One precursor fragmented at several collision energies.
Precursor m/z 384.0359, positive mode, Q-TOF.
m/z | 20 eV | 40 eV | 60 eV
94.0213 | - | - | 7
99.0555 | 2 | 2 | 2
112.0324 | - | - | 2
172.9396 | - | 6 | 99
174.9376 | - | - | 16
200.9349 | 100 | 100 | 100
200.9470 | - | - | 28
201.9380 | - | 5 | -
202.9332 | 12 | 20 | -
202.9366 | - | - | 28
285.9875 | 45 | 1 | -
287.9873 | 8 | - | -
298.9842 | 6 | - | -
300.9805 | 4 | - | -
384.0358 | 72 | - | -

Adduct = [M+H]+
Formula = C15H15BrFN3O3
Smiles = CCc1nnc(C2CC(O)CN2C(=O)c2ccc(F)c(Br)c2)o1
